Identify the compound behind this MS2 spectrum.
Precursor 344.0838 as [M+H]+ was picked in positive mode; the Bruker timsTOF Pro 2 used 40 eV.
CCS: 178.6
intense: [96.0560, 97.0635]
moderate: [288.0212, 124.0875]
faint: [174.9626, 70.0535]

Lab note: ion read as [M+H]+, so M = 344.0838 - 1.0073 = 343.0765 Da.
Formula: C14H18ClN3O3S, +2.3 ppm, RDBE 7 (one of 96 candidates at 10 ppm).
Top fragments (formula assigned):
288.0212 C10H11ClN3O3S+, loss of C4H8
174.9626 C6H4ClO2S+, loss of C8H15N3O
124.0875 C6H10N3+, loss of C8H9ClO3S
96.0560 C4H6N3+, loss of C10H13ClO3S
Fragment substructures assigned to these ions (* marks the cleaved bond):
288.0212 *n1ncc(NS(=O)(=O)c2ccc(Cl)c(O)c2)c1C
174.9626 *c1cc(S(*)(=O)=O)ccc1Cl
124.0875 *Nc1cnn(C(*)C)c1C
96.0560 *Nc1cnn(*)c1C
It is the C14H18ClN3O3S compound drawn as CCC(C)n1ncc(NS(=O)(=O)c2ccc(Cl)c(O)c2)c1C.
